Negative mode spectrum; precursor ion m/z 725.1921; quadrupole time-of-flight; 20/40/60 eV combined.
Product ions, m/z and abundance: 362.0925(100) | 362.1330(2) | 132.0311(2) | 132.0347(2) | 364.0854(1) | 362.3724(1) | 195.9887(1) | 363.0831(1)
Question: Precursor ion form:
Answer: [2M-H]-
Question: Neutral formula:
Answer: C15H17N5O4S
Question: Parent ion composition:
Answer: C30H33N10O8S2-
Question: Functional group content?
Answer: sulfonamide; benzene ring; morpholine; imidazole; pyrazole
Question: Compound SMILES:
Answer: Cn1cc(C2CN(S(=O)(=O)c3ccc4[nH]c(=O)[nH]c4c3)CCO2)cn1
